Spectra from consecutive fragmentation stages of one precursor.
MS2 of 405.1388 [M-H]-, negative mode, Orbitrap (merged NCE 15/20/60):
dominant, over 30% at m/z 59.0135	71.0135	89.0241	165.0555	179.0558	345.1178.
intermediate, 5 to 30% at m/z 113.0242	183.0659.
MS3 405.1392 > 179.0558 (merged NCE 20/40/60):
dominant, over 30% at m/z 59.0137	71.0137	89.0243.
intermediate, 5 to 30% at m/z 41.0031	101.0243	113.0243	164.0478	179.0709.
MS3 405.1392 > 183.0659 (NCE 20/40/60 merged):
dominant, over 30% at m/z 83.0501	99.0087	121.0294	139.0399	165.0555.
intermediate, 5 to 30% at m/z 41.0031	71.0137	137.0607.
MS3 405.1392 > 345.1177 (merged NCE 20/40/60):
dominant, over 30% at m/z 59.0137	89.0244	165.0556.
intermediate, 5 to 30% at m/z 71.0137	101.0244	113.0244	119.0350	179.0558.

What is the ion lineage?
C17H25O11- -(C11H14O5)-> C6H11O6-
C17H25O11- -(C8H14O7)-> C9H11O4-
C17H25O11- -(C2H4O2)-> C15H21O9-
Formula	C17H26O11
Smiles	CC(=O)OC1(C)CC(O)C2(O)C=COC(OC3OC(CO)C(O)C(O)C3O)C12
Name	8-O-Acetylharpagide
